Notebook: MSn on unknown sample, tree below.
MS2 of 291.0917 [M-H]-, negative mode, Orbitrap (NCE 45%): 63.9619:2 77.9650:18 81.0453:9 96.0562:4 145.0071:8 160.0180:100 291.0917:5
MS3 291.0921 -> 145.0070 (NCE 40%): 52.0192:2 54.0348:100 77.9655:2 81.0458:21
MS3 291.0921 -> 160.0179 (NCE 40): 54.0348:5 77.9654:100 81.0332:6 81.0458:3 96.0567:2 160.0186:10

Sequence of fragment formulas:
C13H15N4O2S- -(C9H10N2)-> C4H5N2O2S-
C13H15N4O2S- -(C9H9N)-> C4H6N3O2S-
Q: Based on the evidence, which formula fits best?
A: C13H16N4O2S
Q: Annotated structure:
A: Cn1nccc1S(=O)(=O)NC1Cc2ccccc2C1N
